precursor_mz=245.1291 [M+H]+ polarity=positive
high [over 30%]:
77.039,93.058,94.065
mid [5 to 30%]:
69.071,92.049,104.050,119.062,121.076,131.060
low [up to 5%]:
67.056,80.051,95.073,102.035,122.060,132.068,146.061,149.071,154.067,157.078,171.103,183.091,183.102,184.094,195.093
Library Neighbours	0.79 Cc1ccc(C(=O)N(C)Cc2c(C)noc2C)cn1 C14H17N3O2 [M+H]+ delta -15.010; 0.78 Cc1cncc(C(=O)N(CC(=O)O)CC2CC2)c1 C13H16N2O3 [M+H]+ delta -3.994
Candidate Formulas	C7H16N8S (-0.2 ppm), C14H16N2O2 (+2.6 ppm), C12H21O3P (-4.1 ppm), C8H18F2N2O4 (-6.7 ppm); 12 CHNOPSFCl formulas within 10 ppm
Formula	C14H16N2O2
Groups	amide, lactam, benzene ring
Smiles	C1CCCC1C(=O)N1CC(=O)Nc2ccccc21
Name	4-cyclopentanecarbonyl-1,2,3,4-tetrahydroquinoxalin-2-one
Instrument	Bruker timsTOF Pro 2
Collision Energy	60 eV
Ccs	154.7
